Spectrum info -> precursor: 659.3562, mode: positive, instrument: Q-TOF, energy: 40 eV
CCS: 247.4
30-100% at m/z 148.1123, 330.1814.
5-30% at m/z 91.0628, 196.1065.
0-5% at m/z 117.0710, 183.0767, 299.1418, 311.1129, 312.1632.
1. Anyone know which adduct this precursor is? [2M+H]+
2. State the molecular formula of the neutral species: C18H23N3O3
3. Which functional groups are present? amide; alcohol; benzene ring; pyrazole
4. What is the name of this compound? N-(1-hydroxy-3-phenylpropan-2-yl)-N,3-dimethyl-5H,6H,7H-pyrazolo[3,2-b][1,3]oxazine-2-carboxamide
5. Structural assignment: Cc1c(C(=O)N(C)C(CO)Cc2ccccc2)nn2c1OCCC2
